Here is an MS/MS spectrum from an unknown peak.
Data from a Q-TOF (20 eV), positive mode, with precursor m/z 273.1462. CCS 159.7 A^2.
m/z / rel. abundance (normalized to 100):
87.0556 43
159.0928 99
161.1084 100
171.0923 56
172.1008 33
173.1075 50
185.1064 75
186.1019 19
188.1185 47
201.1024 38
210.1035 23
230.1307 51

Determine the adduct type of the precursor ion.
[M+H]+
Which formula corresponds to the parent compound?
C13H16N6O
Substructure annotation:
amide; aniline nitrogen; benzene ring; pyrrolidine
Structural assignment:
O=C(Cn1cnnn1)Nc1ccccc1N1CCCC1
State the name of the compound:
N-[2-(pyrrolidin-1-yl)phenyl]-2-(1H-1,2,3,4-tetrazol-1-yl)acetamide
